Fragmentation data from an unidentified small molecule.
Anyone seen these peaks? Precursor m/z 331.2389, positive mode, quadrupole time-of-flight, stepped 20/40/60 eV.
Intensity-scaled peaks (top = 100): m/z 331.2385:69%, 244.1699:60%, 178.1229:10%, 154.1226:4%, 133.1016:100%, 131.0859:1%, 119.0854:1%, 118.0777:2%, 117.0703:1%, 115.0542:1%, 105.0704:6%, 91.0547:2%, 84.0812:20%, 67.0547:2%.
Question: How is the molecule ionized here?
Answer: [M+H]+
Question: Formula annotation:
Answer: C20H30N2O2
Question: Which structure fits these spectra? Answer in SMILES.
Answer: Cc1cc(C)c(CC(=O)NC2CCCC2N2CCC(O)C2)c(C)c1
